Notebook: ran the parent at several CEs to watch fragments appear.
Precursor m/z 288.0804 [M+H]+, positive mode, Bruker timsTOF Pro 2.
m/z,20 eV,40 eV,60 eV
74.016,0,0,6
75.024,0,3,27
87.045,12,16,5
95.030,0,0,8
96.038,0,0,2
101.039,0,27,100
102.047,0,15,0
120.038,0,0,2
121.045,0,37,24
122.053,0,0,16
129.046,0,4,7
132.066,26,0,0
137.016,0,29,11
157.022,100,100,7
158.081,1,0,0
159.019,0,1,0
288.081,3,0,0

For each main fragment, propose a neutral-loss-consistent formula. 157.022 C8H7ClF+; 132.066 C5H10NO3+; 122.053 C8H7F+; 121.045 C8H6F+; 102.047 C8H6+; 87.045 C4H7O2+. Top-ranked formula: C13H15ClFNO3. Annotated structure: c1cc(F)cc(Cl)c1C(C)NC(=O)C1COCCO1.
